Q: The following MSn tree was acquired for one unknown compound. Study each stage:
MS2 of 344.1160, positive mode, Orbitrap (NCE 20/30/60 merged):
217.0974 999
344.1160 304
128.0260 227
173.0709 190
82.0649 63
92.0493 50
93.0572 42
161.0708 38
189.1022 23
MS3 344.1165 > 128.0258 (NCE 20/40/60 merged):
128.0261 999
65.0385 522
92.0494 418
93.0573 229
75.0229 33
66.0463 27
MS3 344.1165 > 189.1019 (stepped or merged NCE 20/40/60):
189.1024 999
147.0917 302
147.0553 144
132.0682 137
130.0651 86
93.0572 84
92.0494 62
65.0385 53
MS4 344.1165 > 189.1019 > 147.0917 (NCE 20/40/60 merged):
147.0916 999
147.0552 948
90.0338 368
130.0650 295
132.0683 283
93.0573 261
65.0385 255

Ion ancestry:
C18H19ClN3O2+ -(C12H12N2O2)-> C6H7ClN+
C18H19ClN3O2+ -(C7H6ClNO)-> C11H13N2O+ -(C2H2O)-> C9H11N2+
{"adduct": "[M+H]+", "formula": "C18H18ClN3O2", "smiles": "O=C(Nc1cccc(N2CCCCC2=O)c1)Nc1ccccc1Cl"}
